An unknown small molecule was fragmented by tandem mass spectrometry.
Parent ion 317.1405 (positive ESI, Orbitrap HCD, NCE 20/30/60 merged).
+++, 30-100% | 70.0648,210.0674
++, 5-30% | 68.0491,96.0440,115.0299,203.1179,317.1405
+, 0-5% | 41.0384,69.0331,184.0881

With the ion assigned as [M+H]+, the free molecule has mass 317.1405 - 1.0073 = 316.1332.
Taking C16H17FN4O2 from the 26 candidates at 5 ppm (-1.0 ppm error, RDBE 10).
Fragment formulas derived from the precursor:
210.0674 C9H9FN3O2+, loss of C7H9N
203.1179 C12H15N2O+, loss of C4H3FN2O
115.0299 C4H4FN2O+, loss of C12H14N2O
96.0440 C5H6NO+, loss of C11H12FN3O
70.0648 C4H8N+, loss of C12H10FN3O2; pyrrolinium (proline/pyrrolidine immonium)
68.0491 C4H6N+, loss of C12H12FN3O2
41.0384 C3H5+, loss of C13H13FN4O2
Fragments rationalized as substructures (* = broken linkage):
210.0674 *C(=O)N1CCC(Oc2ncc(F)cn2)C1
203.1179 *C1CCN(C(=O)Nc2ccc(C)cc2)C1
115.0299 *Oc1ncc(F)cn1
96.0440 *C(=O)N1CCC(*)C1
What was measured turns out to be c1cc(C)ccc1NC(=O)N1CCC(Oc2ncc(F)cn2)C1, i.e. C16H17FN4O2.
Caveat: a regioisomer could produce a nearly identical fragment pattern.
